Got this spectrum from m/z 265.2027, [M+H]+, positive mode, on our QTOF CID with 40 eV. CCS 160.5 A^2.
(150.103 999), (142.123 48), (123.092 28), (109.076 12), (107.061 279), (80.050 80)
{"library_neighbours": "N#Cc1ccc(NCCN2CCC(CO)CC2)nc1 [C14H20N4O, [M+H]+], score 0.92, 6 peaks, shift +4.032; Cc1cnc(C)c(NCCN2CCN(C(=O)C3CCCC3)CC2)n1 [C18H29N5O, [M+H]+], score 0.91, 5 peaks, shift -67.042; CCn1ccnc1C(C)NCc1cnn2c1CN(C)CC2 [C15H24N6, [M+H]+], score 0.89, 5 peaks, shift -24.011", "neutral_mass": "264.1950", "formula": "C14H24N4O", "rdbe": "5", "groups": "tertiary amine; morpholine", "smiles": "Cc1cnc(C)c(NCCN2CCOC(C)(C)C2)n1", "name": "N-[2-(2,2-dimethylmorpholin-4-yl)ethyl]-3,6-dimethylpyrazin-2-amine"}
